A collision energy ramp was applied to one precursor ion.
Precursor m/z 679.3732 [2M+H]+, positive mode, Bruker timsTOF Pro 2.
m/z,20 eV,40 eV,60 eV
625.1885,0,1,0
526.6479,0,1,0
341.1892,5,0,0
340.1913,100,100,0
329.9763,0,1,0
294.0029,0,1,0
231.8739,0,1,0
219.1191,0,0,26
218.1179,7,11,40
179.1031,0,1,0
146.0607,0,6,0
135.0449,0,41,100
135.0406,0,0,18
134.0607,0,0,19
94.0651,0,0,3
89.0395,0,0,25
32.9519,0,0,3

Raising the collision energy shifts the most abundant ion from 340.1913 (C21H26NO3+) to 135.0449 (C8H7O2+).
Question: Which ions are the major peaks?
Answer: 340.1913 C21H26NO3+, 218.1179 C13H16NO2+, 135.0449 C8H7O2+, 134.0607 C8H8NO+, 89.0395 C7H5+
Question: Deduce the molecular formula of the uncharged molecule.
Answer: C21H25NO3
Question: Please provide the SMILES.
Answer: Cc1cccc(C)c1OC1CCN(C(=O)c2cccc(CO)c2)CC1
